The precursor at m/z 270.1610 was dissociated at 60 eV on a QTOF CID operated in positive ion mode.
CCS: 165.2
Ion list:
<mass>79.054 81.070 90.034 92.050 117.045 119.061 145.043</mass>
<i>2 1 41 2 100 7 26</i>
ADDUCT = [M+H]+
FORMULA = C16H19N3O
SMILES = O=C(c1ccc2[nH]cnc2c1)N1CCCC1C1CCC1
